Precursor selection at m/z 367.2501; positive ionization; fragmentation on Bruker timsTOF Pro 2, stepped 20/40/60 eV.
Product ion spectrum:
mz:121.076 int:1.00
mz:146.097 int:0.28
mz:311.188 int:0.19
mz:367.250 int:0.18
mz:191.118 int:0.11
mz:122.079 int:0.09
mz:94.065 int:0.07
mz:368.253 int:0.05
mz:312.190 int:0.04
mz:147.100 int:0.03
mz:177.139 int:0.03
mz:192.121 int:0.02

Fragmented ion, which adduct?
[M+H]+
What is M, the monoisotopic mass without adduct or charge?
366.2420
Elemental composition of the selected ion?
C22H31N4O+
List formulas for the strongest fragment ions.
311.188 C18H23N4O+, 191.118 C11H15N2O+, 177.139 C11H17N2+, 146.097 C10H12N+, 121.076 C7H9N2+, 94.065 C6H8N+
Composition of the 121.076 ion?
C7H9N2+
Characteristic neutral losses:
C4H8 (butene) to 311.188
Which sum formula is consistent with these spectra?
C22H30N4O
Unsaturation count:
10
Detected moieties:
amide, aniline nitrogen, benzene ring, pyrazole
Structure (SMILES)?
n1cc2c(n1C(C)(C)C)CCCC2NC(=O)CN1CCCc2ccccc21
